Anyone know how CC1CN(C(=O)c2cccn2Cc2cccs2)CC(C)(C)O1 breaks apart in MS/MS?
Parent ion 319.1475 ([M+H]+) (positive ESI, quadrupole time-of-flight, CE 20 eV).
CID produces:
<msms>
<ion mz="97.0109" intensity="100"/>
<ion mz="112.1120" intensity="5"/>
<ion mz="156.1026" intensity="30"/>
<ion mz="190.0329" intensity="79"/>
<ion mz="192.0289" intensity="5"/>
<ion mz="235.1445" intensity="8"/>
<ion mz="319.1477" intensity="32"/>
</msms>
